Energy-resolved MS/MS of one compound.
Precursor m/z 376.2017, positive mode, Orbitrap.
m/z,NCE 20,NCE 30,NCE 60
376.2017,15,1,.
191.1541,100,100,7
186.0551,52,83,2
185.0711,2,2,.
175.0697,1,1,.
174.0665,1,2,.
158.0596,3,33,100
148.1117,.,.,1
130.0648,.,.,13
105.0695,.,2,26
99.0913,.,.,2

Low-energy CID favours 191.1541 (C12H19N2+), whereas high-energy CID favours 158.0596 (C10H8NO+).
Q: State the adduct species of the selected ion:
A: [M+H]+
Q: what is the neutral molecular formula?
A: C23H25N3O2
Q: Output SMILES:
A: O=C(Cc1cc2ccccc2[nH]c1=O)N1CCN(CCc2ccccc2)CC1
